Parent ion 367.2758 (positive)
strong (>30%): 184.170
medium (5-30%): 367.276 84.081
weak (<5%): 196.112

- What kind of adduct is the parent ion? [M+H]+
- What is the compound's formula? C24H34N2O
- Assigned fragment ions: 196.112 C14H14N+, 184.170 C11H22NO+, 84.081 C5H10N+
- Single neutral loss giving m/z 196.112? C10H21NO
- Note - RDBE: 9
- Class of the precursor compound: Benzenoids > Benzene and substituted derivatives > Phenylmethylamines
- Identify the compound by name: bepridil
- Tentative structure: CC(C)COCC(CN(Cc1ccccc1)c1ccccc1)N1CCCC1
- Instrument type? Orbitrap ID-X
- Collision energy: NCE 20%
